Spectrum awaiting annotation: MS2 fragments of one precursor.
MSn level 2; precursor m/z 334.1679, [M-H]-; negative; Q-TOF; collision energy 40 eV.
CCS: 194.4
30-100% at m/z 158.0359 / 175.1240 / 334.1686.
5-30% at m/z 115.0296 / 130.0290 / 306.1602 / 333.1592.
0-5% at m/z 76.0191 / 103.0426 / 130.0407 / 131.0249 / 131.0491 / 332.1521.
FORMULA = C19H21N5O
SMILES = CC1CCN(c2ccc(C(=O)Nc3ccc4[nH]ncc4c3)cn2)CC1
